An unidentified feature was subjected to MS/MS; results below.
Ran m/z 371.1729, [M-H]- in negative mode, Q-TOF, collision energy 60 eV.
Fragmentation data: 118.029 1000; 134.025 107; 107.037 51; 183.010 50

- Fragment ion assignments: 183.010 C11H3O3-, 134.025 C7H4NO2-, 118.029 C7H4NO-
- The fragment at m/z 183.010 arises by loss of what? C8H20N4O
- what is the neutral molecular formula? C19H24N4O4
- Degree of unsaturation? 10
- Enter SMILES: O=C1Nc2ccccc2OC1CC(=O)N1CCC(N2CCCNC2=O)CC1
